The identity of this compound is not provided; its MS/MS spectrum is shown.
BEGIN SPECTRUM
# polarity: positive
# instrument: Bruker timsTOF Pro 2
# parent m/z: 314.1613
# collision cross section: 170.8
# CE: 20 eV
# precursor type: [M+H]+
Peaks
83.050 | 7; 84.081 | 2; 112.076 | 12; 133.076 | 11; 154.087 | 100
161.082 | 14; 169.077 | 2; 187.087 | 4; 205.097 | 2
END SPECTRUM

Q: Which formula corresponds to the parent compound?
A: C16H19N5O2
Q: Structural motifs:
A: amide; benzene ring
Q: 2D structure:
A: O=C(CCNC(=O)C1CCC1)Nc1ccccc1-n1ccnn1
Q: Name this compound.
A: 3-(cyclobutylformamido)-N-[2-(1H-1,2,3-triazol-1-yl)phenyl]propanamide
